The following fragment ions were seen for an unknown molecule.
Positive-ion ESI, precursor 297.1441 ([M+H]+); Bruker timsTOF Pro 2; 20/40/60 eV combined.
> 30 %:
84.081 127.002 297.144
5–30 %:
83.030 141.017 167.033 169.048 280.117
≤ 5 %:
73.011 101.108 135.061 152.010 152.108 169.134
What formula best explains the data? C15H21FN2OS. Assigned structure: CC(CSc1ccc(F)cc1)C(=O)NC1CCCNC1. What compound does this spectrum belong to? 3-[(4-fluorophenyl)sulfanyl]-2-methyl-N-(piperidin-3-yl)propanamide.
